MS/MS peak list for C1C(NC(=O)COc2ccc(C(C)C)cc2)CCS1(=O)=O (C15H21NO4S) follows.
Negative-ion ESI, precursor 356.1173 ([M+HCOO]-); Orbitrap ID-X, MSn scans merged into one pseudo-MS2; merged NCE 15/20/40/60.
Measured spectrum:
**Big peaks, >30%** 63.962 / 78.986 / 134.097 / 135.081 / 192.103 / 310.112
**Mid-size peaks, 5-30%** 44.998 / 118.066 / 160.113 / 188.144
**Small peaks, <5%** 64.970
